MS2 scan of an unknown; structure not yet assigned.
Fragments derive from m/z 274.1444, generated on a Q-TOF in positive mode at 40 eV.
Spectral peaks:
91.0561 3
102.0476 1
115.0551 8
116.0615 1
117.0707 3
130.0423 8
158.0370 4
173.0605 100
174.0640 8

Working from [M+H]+: M = 274.1444 - 1.0073 = 273.1371 Da.
Candidates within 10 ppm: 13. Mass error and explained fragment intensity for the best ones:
C7H21FN5O3P +1.9 ppm, 85%
C16H19NO3 +2.3 ppm, 90%
C11H20ClN5O +5.4 ppm, 73%
C10H20N5O2P +6.1 ppm, 9%
C9H16FN7O2 +8.0 ppm, 87%
In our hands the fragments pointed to C16H19NO3: +2.3 ppm, RDBE 8.
Main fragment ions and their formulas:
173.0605 C11H9O2+, loss of C5H11NO
158.0370 C10H6O2+, loss of C6H14NO
130.0423 C9H6O+, loss of C7H14NO2
117.0707 C9H9+, loss of C7H11NO3
115.0551 C9H7+, loss of C7H13NO3
91.0561 C7H7+, loss of C9H13NO3; benzyl/tropylium
Product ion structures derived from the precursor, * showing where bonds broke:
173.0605 *C(=O)c1coc2ccc(CC)cc12
158.0370 *Cc1ccc2occ(C(*)=O)c2c1
130.0423 *Cc1ccc2occ(*)c2c1
The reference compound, CCc1ccc2occ(C(=O)N(C)C3(CO)CC3)c2c1, has the formula C16H19NO3.
